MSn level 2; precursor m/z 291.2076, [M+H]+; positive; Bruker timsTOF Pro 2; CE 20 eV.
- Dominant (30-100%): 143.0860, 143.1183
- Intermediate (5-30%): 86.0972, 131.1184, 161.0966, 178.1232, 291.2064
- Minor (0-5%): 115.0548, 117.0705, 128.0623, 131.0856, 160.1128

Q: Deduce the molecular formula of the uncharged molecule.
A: C17H26N2O2
Q: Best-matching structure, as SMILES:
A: CCC(CC)NC(=O)NCC1CCOC1c1ccccc1
